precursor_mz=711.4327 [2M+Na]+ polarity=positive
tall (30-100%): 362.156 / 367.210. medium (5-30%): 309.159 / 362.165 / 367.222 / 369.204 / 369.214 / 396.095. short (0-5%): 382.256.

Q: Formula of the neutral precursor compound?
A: C19H28N4O2
Q: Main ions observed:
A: 309.159 C19H21N2O2+
Q: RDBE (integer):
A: 8
Q: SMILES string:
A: C1COCCC1C(N)C(=O)NCCc1nc2ccccc2n1C(C)C
Q: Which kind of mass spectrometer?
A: Bruker timsTOF Pro 2
Q: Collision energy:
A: 20 eV
Q: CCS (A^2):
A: 264.2
